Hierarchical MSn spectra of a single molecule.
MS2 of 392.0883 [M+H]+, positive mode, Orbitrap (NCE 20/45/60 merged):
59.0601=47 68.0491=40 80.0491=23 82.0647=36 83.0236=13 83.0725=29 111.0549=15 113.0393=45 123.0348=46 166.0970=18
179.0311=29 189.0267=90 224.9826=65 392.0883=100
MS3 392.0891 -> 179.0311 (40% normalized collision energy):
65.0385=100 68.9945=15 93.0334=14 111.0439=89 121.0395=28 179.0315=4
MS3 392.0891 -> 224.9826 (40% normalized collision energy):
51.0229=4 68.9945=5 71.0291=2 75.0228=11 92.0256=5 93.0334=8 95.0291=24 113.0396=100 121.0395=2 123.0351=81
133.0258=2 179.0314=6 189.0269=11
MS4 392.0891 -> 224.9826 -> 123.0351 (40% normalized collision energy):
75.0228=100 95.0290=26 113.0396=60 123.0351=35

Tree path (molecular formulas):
C15H17F3N3O4S+ -(C8H13N3O)-> C7H4F3O3S+
Q: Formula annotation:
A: C15H16F3N3O4S
Q: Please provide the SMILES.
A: C1CCN(S(=O)(=O)c2ccc(OC(F)(F)F)cc2)CC1c1nc(C)no1
